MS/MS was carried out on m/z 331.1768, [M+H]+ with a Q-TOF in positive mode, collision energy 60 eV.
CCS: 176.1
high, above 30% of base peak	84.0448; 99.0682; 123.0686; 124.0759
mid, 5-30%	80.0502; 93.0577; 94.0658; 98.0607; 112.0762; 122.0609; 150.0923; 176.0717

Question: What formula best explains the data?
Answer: C17H22N4O3
Question: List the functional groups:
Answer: methoxy; tertiary amine; pyridine; morpholine
Question: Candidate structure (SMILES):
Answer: COc1ccnc(CN2CCOC(C)C2c2nc(C3CC3)no2)c1
